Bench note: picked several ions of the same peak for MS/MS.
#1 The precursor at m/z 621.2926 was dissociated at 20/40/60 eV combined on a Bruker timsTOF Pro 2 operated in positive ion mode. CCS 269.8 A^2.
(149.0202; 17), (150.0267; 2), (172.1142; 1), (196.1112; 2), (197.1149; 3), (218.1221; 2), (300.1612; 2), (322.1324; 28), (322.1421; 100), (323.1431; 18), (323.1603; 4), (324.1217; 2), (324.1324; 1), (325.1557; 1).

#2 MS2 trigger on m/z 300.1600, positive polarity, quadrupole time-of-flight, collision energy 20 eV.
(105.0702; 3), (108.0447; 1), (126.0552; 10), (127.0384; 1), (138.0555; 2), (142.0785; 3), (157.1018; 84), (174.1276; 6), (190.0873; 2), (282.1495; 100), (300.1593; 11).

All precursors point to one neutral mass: 299.1517 from 621.2926 as [2M+Na]+, 299.1527 from 300.1600 as [M+H]+.
Question: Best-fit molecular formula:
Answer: C18H21NO3
Question: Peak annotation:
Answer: from the [2M+Na]+ precursor, 322.1421 C18H21NNaO3+, 149.0202 C6H6NaO3+
Question: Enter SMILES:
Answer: Cc1ccc(C23CC2CN(C(=O)C2CCC2C(=O)O)C3)cc1
